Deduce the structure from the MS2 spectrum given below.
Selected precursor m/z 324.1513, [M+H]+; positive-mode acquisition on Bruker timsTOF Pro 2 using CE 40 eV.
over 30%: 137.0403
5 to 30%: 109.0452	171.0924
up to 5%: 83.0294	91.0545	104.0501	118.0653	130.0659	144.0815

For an [M+H]+ ion, the uncharged species has mass 324.1513 - 1.0073 = 323.1440 Da.
10 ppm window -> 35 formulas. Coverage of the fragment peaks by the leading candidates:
C16H19F2N3O2 -1.6 ppm, 100%
C19H18FN3O +2.0 ppm, 100%
C9H16F3N9O +3.2 ppm, 100%
C12H15F2N9 +6.7 ppm, 100%
C19H18FN3O and C12H15F2N9 tie on the fragments. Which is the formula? C19H18FN3O (+2.0 ppm, RDBE 12).
Proposed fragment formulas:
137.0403 C8H6FO+, loss of C11H13N3
109.0452 C7H6F+, loss of C12H13N3O; fluorobenzyl
Matched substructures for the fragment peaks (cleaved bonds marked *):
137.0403 *C(=O)c1cccc(C)c1F
109.0452 *c1cccc(C)c1F
We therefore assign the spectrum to Cc1cccc(C(=O)NCCc2ccn(-c3ccccc3)n2)c1F, a compound of formula C19H18FN3O.
